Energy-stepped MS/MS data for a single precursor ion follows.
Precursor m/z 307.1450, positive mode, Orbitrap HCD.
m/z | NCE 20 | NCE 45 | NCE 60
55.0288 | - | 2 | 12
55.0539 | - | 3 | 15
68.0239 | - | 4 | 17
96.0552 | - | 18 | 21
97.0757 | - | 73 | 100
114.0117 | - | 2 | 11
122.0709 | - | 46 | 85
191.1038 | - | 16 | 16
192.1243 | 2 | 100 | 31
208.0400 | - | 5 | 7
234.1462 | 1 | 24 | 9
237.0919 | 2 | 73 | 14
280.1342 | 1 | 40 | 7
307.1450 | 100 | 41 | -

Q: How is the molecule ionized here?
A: [M+H]+
Q: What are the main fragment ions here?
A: 192.1243 C9H14N5+; 114.0117 C3H4N3S+; 68.0239 C2H2N3+; 55.0539 C4H7+
Q: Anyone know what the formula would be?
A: C12H18N8S
Q: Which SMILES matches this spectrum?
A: CCNc1nc(N2CCCC2)nc(-n2cnc(SC)n2)n1
Q: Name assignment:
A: N-ETHYL-4-[3-(METHYLSULFANYL)-1H-1,2,4-TRIAZOL-1-YL]-6-(PYRROLIDIN-1-YL)-1,3,5-TRIAZIN-2-AMINE
